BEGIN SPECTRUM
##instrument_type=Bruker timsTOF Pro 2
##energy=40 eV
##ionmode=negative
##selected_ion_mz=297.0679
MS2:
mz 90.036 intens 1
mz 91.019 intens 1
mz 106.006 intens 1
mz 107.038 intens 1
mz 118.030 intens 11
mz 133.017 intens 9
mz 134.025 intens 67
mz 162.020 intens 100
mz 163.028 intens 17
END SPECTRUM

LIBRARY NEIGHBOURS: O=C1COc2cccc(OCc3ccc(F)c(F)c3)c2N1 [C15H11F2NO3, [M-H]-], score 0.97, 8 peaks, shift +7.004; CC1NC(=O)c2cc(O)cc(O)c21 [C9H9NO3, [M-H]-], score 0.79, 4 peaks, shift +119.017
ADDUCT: [M-H]-
NEUTRAL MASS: 298.0754
FORMULA: C16H11FN2O3
FRAGMENTS: 163.028 C8H5NO3-, 162.020 C8H4NO3-, 134.025 C7H4NO2-, 133.017 C7H3NO2-
SMILES: C1(=O)COc2cccc(OCc3ccc(F)c(C#N)c3)c2N1
NAME: 2-fluoro-5-{[(3-oxo-3,4-dihydro-2H-1,4-benzoxazin-5-yl)oxy]methyl}benzonitrile
